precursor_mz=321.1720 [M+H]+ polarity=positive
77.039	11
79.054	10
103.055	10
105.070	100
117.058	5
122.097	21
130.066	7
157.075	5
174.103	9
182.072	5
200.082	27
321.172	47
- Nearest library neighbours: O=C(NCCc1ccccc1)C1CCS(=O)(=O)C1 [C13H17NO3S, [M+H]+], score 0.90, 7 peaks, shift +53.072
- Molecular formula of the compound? C19H20N4O
- how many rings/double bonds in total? 12
- Propose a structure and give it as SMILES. c1cccc(-c2cn(C)nc2NC(=O)NCCc2ccccc2)c1
- Which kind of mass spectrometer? Bruker timsTOF Pro 2
- CE: 20/40/60 eV combined
- CCS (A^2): 175.1
